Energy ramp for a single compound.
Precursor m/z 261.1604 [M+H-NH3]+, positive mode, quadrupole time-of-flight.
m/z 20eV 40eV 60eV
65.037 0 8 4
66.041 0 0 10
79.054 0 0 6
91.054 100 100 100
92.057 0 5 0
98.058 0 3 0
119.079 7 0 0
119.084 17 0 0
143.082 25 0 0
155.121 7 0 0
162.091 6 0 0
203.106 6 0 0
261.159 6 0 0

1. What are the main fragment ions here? 143.082 C6H11N2O2+; 119.084 C9H11+; 91.054 C7H7+
2. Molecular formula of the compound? C15H23N3O2
3. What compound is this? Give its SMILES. CC(CNC(=O)C(NC(N)=O)C(C)C)c1ccccc1
